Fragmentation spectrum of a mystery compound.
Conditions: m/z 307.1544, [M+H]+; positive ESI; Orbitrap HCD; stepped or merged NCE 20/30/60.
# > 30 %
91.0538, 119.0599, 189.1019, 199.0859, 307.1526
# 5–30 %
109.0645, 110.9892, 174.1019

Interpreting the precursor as [M+H]+ gives M = 307.1544 - 1.0073, i.e. 306.1471 Da.
14 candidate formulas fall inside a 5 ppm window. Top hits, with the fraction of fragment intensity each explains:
C8H16F2N10O -1.8 ppm, 76%
C11H15FN10 +2.0 ppm, 57%
C18H18N4O -3.1 ppm, 94%
C10H20ClFN8 -4.0 ppm, 61%
C11H23N4O4P +4.7 ppm, 70%
Formula C18H18N4O matches the most product ion signal (-3.1 ppm, 12 rings plus double bonds).
Annotated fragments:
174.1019 C10H12N3+, loss of C8H7NO
91.0538 C7H7+, loss of C11H12N4O
It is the C18H18N4O compound drawn as CC(=O)c1nnc(-c2ccc(C)cc2)n1Nc1ccc(C)cc1.
